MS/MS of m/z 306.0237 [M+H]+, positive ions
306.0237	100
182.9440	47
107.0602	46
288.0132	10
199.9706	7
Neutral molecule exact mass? 305.0164
What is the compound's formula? C13H12BrN3O
Fragment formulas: 288.0132 C13H11BrN3+; 199.9706 C7H7BrNO+; 182.9440 C7H4BrO+; 107.0602 C6H7N2+
Report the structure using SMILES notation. O=C(c1ccc(Br)cc1)N1CCc2nc[nH]c2C1
Instrument: Orbitrap ID-X
Which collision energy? 20% (normalized)
